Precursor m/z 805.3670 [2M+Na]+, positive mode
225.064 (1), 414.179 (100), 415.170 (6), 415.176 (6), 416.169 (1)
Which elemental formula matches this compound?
C23H25N3O3
For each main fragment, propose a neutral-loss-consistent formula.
414.179 C23H25N3NaO3+
Unsaturation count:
13
Assigned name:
1-(2-ethoxyphenyl)-4-(4-methyl-2-phenyl-1,3-oxazole-5-carbonyl)piperazine
What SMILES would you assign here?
CCOc1ccccc1N1CCN(C(=O)c2oc(-c3ccccc3)nc2C)CC1
MS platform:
Bruker timsTOF Pro 2
CE:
60 eV
Collision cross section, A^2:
288.5
